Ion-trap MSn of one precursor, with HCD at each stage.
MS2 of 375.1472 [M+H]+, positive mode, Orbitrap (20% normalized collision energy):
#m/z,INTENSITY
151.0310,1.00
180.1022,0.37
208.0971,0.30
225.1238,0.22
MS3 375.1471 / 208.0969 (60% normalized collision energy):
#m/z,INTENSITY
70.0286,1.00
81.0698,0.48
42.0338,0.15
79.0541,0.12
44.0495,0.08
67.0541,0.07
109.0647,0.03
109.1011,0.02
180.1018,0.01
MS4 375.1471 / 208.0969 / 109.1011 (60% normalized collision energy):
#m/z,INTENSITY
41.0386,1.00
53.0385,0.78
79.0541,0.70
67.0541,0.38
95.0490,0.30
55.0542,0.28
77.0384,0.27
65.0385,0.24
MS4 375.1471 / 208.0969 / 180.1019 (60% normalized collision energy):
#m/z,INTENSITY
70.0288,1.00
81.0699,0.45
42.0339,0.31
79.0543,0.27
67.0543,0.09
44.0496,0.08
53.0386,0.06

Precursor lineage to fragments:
C20H24ClN2O3+, minus C9H10ClN gives C11H14NO3+, minus CO gives C10H14NO2+
Give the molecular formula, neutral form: C20H23ClN2O3. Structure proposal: CC(C(=O)NC1CCc2cc(Cl)ccc21)N1C(=O)C2CCCCC2C1=O.
